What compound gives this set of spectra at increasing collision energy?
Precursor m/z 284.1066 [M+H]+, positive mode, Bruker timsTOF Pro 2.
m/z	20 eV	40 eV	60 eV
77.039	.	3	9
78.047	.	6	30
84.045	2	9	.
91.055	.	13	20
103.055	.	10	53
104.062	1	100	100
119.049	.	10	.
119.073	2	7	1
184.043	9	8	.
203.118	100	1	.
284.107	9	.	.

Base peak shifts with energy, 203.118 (C12H15N2O+) first, then 104.062 (C8H8+) at the top of the ramp.
Assign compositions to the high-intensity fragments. 203.118 C12H15N2O+, 104.062 C8H8+, 103.055 C8H7+, 91.055 C7H7+, 78.047 C6H6+. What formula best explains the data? C12H17N3O3S. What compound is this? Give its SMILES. NS(=O)(=O)Cc1ccc(CNC(=O)N2CCC2)cc1.
